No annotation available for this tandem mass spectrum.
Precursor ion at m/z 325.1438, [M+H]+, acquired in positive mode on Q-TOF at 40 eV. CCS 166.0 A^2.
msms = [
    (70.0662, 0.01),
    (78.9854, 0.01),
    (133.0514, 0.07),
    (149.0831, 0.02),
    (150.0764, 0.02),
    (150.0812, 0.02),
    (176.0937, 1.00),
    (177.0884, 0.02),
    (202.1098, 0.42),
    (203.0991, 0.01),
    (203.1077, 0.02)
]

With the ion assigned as [M+H]+, the free molecule has mass 325.1438 - 1.0073 = 324.1365.
Of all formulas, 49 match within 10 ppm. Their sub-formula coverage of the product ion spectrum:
C13H20N6O2S -1.0 ppm, 100%
C11H14F2N10 -1.8 ppm, 97%
C15H21ClN4O2 +3.8 ppm, 97%
C14H21N4O3P +4.3 ppm, 99%
C13H17FN6O3 +5.9 ppm, 99%
Note: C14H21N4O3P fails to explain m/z 78.9854, but C13H20N6O2S accounts for it as CH3O2S+.
The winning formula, C13H20N6O2S, shows a -1.0 ppm deviation and RDBE 7.
Fragment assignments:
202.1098 C10H12N5+, loss of C3H9NO2S
176.0937 C8H10N5+, loss of C5H11NO2S
133.0514 C6H5N4+, loss of C7H16N2O2S
Substructures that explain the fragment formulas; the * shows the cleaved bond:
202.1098 *CCN(CC*)c1ncnc2c1cnn2C
133.0514 *c1ncnc2c1cnn2C
The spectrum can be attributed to 1-(2-methanesulfonylethyl)-4-{1-methyl-1H-pyrazolo[3,4-d]pyrimidin-4-yl}piperazine, C13H20N6O2S, Cn1ncc2c(N3CCN(CCS(C)(=O)=O)CC3)ncnc21.
